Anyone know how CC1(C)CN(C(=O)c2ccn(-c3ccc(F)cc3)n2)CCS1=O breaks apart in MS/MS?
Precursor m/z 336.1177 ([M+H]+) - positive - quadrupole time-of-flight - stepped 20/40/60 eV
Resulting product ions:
mass_to_charge=77.0058; relInt=2.2; label=C2H5OS+ / mass_to_charge=95.0295; relInt=2.6; label=C6H4F+ / mass_to_charge=102.0375; relInt=2.7; label=C4H8NS+ / mass_to_charge=107.0295; relInt=3.7 / mass_to_charge=130.0690; relInt=26.7; label=C6H12NS+ / mass_to_charge=134.0405; relInt=21.4 / mass_to_charge=141.0453; relInt=4.8 / mass_to_charge=160.0437; relInt=6.5; label=C6H10NO2S+ / mass_to_charge=161.0507; relInt=5.1; label=C9H6FN2+ / mass_to_charge=189.0464; relInt=100.0; label=C10H6FN2O+ / mass_to_charge=260.1203; relInt=19.5; label=C14H15FN3O+ / mass_to_charge=336.1188; relInt=30.3; label=C16H19FN3O2S+
Collision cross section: 174.2
